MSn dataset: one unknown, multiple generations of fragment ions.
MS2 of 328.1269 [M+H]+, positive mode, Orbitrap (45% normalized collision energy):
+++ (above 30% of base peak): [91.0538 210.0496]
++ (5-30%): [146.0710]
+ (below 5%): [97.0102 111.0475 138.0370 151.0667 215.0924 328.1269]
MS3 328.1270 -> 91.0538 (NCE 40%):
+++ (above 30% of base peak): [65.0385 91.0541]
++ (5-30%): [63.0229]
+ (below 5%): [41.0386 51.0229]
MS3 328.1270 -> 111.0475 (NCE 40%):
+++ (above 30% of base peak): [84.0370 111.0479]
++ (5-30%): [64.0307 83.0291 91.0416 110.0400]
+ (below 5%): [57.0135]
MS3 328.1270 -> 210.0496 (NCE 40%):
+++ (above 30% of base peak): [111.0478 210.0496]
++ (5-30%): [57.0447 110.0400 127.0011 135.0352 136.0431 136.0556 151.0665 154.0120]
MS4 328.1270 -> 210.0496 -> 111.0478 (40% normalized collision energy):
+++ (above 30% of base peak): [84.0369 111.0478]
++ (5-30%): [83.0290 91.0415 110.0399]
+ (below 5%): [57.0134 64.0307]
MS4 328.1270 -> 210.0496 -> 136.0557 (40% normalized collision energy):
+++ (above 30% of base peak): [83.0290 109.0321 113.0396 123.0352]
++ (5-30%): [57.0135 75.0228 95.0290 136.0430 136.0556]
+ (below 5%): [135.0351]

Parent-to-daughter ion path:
C18H19FN3S+ -(C11H12FN3S)-> C7H7+
C18H19FN3S+ -(C9H10)-> C9H9FN3S+
formula	C18H18FN3S
smiles	Cc1nnc(SCCCc2ccccc2)n1-c1ccc(F)cc1
name	4-(4-fluorophenyl)-5-methyl-4H-1,2,4-triazol-3-yl 3-phenylpropyl sulfide
